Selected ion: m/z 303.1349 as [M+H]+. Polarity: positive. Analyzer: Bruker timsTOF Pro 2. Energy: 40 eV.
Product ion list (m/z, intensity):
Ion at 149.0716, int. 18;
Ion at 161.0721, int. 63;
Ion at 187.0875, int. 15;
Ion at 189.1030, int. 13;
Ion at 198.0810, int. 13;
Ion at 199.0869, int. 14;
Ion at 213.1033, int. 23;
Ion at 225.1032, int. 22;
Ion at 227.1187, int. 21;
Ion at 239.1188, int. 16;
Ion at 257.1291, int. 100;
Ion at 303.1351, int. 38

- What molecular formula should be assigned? C16H18N2O4
- Structural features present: carboxylic acid, aniline nitrogen, benzene ring, pyrrolidine
- Elucidated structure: Cc1ccc2oc(N3CC4COCCC4(C(=O)O)C3)nc2c1
